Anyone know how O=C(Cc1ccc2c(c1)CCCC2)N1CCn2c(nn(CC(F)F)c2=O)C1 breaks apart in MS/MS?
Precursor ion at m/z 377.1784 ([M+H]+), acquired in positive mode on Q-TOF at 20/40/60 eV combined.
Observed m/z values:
377.1796(100) "C19H23F2N4O2+",306.1417(3),205.0905(44) "C7H11F2N4O+",185.0837(2) "C7H10FN4O+",162.0480(3) "C5H6F2N3O+",145.1021(76),143.0863(3),130.0785(7) "C5H9FN3+",129.0703(3) "C10H9+",117.0709(12),115.0553(4),105.0707(7),91.0552(4)
Ion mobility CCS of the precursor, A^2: 197.6
